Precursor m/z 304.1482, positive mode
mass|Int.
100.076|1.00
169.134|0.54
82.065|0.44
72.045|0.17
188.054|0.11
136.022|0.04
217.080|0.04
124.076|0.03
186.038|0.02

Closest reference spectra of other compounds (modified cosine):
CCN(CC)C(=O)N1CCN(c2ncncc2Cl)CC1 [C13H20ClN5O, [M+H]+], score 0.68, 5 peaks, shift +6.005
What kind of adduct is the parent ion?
[M+H]+
Theoretical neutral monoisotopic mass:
303.1405
Formulas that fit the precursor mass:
C16H21N3OS (+1.3 ppm), C14H26NO2PS (-4.2 ppm), C10H21ClF3N5 (-9.4 ppm); 28 CHNOPSFCl formulas within 10 ppm
Molecular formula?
C16H21N3OS
Report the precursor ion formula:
C16H22N3OS+
Label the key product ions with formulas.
188.054 C11H10NS+; 169.134 C9H17N2O+; 100.076 C5H10NO+; 82.065 C5H8N+; 72.045 C3H6NO+
Identify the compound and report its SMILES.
CN(C)C(=O)CCN1CCCC1c1nc2ccccc2s1
MS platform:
Bruker timsTOF Pro 2
Collision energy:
40 eV
Collision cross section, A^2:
169.8
